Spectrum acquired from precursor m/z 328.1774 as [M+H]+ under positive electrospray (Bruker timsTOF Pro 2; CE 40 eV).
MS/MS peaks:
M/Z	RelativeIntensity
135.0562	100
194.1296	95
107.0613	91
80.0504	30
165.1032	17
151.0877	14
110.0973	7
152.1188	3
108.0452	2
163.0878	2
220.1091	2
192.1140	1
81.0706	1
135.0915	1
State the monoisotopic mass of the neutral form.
327.1695
Precursor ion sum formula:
C17H22N5O2+
Which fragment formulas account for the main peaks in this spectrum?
194.1296 C10H16N3O+; 165.1032 C9H13N2O+; 151.0877 C8H11N2O+; 135.0562 C7H7N2O+; 107.0613 C6H7N2+
Fragment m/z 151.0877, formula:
C8H11N2O+
Q: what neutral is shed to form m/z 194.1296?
C7H6N2O
Formula:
C17H21N5O2
What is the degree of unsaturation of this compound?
10
Moieties:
amide; pyrrolidine; pyrazole
Enter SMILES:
Cc1nnc(C23CCCC2CN(C(=O)c2c[nH]nc2C2CC2)C3)o1
